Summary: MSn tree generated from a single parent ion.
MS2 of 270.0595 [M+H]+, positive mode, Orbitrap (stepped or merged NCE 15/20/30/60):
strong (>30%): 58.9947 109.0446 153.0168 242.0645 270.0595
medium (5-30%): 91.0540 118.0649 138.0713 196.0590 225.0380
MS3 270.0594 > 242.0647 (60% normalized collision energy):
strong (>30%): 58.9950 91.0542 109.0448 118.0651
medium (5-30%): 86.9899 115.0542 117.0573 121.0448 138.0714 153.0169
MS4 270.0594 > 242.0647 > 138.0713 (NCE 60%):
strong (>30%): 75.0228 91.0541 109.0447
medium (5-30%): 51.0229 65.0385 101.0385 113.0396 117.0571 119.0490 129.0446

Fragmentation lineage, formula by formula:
C12H13FNO3S+ -(CO)-> C11H13FNO2S+ -(C3H4O2S)-> C8H9FN+
1. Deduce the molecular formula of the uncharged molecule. C12H12FNO3S
2. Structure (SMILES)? O=C(O)C1CSC(Cc2ccccc2F)C(=O)N1
